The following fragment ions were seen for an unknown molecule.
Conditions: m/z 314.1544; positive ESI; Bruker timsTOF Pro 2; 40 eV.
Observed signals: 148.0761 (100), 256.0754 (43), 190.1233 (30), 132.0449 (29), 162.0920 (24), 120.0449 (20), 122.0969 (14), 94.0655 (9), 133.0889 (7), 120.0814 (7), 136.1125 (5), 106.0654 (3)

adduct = [M+H]+
formula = C14H23N3O3S
smiles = CCCN(CC)c1ccc(C(=O)NCCS(N)(=O)=O)cc1
